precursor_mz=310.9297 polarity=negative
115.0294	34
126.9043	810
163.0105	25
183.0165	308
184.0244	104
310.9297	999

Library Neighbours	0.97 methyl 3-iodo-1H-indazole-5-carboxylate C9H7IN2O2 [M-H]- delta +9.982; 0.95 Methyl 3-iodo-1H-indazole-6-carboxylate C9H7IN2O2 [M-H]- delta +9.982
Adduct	[M-H]-
Formula	C8H4F3IN2
Precursor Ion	C8H3F3IN2-
Fragments	184.0244 C8H3F3N2-, 183.0165 C8H2F3N2-, 126.9043 I-, 115.0294 C7H3N2-
Diagnostic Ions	126.9043 = iodide
Smiles	FC(F)(F)c1ccc2c(I)[nH]nc2c1
Instrument	Orbitrap ID-X
Collision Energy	NCE 20/45/60 merged
